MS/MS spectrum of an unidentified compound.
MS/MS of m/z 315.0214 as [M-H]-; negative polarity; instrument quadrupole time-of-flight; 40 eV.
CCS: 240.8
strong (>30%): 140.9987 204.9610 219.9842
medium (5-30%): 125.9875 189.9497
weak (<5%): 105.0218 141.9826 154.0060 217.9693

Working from [M-H]-: M = 315.0214 + 1.0073 = 316.0287 Da.
90 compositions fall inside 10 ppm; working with C12H13ClN2O4S (+0.7 ppm; RDBE 7).
Interpretation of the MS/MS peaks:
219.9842 C7H7ClNO3S-, loss of C5H5NO
189.9497 C6H3ClO3S-, loss of C6H9N2O
For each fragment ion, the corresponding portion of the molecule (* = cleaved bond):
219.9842 *NS(=O)(=O)c1ccc(OC)c(Cl)c1
189.9497 *Oc1ccc(S(*)(=O)=O)cc1Cl
Confirmed: COc1ccc(S(=O)(=O)NCCc2cnoc2)cc1Cl (C12H13ClN2O4S).
